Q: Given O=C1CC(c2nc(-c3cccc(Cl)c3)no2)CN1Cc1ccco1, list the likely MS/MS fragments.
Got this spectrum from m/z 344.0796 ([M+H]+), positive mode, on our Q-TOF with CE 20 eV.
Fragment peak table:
above 30% of base peak: 276.0539, 247.0274, 81.0341
5-30%: 248.0591, 233.0480, 219.0327, 124.0398, 96.0449
below 5%: 344.0806, 165.0223, 153.0221
